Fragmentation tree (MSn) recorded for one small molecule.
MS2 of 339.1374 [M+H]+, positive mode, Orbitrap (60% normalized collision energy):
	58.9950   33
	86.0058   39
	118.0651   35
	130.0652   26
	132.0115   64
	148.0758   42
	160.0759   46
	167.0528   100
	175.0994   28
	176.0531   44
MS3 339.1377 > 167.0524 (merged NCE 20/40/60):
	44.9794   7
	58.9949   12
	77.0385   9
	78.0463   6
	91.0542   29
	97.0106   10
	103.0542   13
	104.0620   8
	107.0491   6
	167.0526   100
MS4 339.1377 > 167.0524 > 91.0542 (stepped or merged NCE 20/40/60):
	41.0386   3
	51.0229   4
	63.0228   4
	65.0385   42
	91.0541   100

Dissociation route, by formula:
C16H23N2O4S+ -(C7H12N2O3)-> C9H11OS+ -(C2H4OS)-> C7H7+
Question: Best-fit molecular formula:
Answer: C16H22N2O4S
Question: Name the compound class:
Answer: Carboxylic acids and derivatives / Amino acids, peptides, and analogues
Question: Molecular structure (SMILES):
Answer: COc1ccc(C2NC(C(=O)O)CS2)cc1CN1CCOCC1
